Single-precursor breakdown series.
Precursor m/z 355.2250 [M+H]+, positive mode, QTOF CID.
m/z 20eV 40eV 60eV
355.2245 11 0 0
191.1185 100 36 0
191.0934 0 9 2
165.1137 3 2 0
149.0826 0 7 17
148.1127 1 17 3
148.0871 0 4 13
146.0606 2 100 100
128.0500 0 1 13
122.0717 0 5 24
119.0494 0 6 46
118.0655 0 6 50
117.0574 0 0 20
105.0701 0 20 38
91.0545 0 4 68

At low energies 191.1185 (C11H15N2O+) dominates the spectrum; 146.0606 (C9H8NO+) does so at high energies.
Question: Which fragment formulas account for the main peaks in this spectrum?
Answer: 191.1185 C11H15N2O+; 149.0826 C7H9N4+; 148.1127 C10H14N+; 148.0871 C8H10N3+; 146.0606 C9H8NO+; 128.0500 C9H6N+; 122.0717 C6H8N3+; 119.0494 C8H7O+
Question: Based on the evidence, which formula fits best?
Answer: C19H26N6O
Question: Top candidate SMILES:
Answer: C1CN(C(=O)NCc2ccccc2CN(C)C)CCN1c1ncccn1
